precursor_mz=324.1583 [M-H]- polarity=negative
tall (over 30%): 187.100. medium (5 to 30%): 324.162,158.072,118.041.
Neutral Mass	325.1651
Formula	C16H19N7O
Rdbe	11
Groups	nitrile; urea; pyridine; piperazine; pyrazole
Name	4-(5-cyanopyridin-2-yl)-N-(1-ethyl-1H-pyrazol-4-yl)piperazine-1-carboxamide
Smiles	CCn1cc(NC(=O)N2CCN(c3ccc(C#N)cn3)CC2)cn1
Instrument	Bruker timsTOF Pro 2
Collision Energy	20/40/60 eV combined
Ccs	207.3
